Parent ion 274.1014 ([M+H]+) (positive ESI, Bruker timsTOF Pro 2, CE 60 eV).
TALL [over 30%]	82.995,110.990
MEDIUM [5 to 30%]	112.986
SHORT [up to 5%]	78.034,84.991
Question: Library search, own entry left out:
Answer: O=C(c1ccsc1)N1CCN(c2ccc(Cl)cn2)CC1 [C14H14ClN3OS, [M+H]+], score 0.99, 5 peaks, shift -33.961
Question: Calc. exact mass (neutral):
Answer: 273.0936
Question: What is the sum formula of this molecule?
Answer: C14H15N3OS
Question: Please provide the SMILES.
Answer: O=C(c1ccsc1)N1CCN(c2ccccn2)CC1
